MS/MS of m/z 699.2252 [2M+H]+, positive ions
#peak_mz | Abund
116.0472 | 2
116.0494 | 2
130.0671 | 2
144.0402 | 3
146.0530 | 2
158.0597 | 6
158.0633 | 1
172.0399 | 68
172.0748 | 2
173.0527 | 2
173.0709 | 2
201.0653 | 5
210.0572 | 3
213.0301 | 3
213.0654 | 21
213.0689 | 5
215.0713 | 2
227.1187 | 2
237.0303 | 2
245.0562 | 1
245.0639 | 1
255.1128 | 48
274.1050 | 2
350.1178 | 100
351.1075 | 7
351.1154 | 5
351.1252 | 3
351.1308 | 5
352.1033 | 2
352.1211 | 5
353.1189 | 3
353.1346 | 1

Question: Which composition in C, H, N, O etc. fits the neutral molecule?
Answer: C16H19N3O4S
Question: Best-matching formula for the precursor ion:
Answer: C32H39N6O8S2+
Question: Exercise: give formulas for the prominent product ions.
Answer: 255.1128 C15H15N2O2+, 172.0399 C10H6NO2+
Question: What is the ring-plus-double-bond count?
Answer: 9
Question: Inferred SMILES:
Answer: CS(=O)(=O)NC1CCN(C(=O)c2cc(O)nc3ccccc23)CC1
Question: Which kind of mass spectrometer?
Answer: Bruker timsTOF Pro 2
Question: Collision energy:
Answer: 60 eV
Question: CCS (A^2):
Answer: 251.8
